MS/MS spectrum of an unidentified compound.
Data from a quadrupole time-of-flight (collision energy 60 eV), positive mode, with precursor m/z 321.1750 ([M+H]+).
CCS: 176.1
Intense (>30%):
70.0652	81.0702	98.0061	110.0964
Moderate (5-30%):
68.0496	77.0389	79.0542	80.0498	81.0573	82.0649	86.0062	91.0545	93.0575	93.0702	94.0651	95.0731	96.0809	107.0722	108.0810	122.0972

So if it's [M+H]+, the molecule itself is 321.1750 - 1.0073 = 320.1677 Da.
Of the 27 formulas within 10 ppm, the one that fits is C16H24N4OS (+2.0 ppm, RDBE 7).
Diagnostic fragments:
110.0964 C7H12N+, loss of C9H13N3OS
98.0061 C4H4NS+, loss of C12H21N3O
96.0809 C6H10N+, loss of C10H15N3OS
95.0731 C6H9N+, loss of C10H16N3OS
91.0545 C7H7+, loss of C9H18N4OS
81.0702 C6H9+, loss of C10H16N4OS
70.0652 C4H8N+, loss of C12H17N3OS
Product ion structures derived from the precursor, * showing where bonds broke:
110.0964 *C1CC12CCNCC2
98.0061 *Cc1nccs1
96.0809 *CC1(*)CCNCC1
95.0731 *CC1(*)CCNCC1
Spectrum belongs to N-{6-azaspiro[2.5]octan-1-yl}-2-(cyclopropylamino)-N-[(1,3-thiazol-2-yl)methyl]acetamide (C16H24N4OS); structure given as O=C(CNC1CC1)N(Cc1nccs1)C1CC12CCNCC2.
